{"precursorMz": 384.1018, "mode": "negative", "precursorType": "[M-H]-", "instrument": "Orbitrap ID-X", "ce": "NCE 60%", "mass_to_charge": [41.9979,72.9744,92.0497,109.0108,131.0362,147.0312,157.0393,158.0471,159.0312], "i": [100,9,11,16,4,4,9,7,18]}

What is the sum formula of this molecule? C19H19N3O4S. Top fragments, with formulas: 41.9979 CNO-. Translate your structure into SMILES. COc1cccc(N2CC(=O)N(NC(=O)CSc3ccccc3)CC2=O)c1.
